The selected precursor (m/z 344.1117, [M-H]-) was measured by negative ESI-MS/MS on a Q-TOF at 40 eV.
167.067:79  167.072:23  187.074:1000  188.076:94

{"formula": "C16H18F3NO4", "rdbe": "7", "smiles": "CC(C)(C(=O)N1CCOC(C(=O)O)C1)c1cccc(C(F)(F)F)c1"}
